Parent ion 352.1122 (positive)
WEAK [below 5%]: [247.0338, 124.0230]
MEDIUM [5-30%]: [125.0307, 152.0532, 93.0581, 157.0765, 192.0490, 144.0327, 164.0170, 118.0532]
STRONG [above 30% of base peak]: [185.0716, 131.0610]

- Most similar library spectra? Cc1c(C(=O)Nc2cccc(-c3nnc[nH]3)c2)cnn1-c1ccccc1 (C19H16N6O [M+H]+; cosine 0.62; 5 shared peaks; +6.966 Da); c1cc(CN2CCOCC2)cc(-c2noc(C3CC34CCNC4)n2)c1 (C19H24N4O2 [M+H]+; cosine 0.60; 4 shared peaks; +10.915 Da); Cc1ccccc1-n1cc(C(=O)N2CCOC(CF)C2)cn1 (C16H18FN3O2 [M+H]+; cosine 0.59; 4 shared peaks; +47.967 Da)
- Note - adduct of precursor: [M+H]+
- From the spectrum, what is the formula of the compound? C19H17N3O2S
- Structure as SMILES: c1(SC2CCN(c3ccc(C#N)cc3)C2=O)ccc(NC(C)=O)cc1
- Instrument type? Bruker timsTOF Pro 2
- Energy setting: 40 eV
- Collision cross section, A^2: 192.0
